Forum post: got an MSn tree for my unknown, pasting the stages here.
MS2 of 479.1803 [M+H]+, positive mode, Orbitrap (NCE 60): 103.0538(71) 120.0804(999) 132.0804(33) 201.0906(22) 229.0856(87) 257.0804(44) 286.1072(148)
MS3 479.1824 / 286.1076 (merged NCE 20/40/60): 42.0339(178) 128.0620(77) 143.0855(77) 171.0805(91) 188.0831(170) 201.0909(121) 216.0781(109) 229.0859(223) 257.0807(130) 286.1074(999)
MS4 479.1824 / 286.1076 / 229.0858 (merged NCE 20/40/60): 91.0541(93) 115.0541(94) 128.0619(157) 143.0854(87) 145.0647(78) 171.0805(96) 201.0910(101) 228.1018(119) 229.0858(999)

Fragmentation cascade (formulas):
C26H27N2O7+, minus C10H11NO3 gives C16H16NO4+, minus C2H3NO gives C14H13O3+
Formula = C26H26N2O7
Class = Carboxylic acids and derivatives
Smiles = O=C(COc1ccc2c3c(c(=O)oc2c1)CCCC3)NCC(=O)NC(Cc1ccccc1)C(=O)O
Name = EiM07-17378
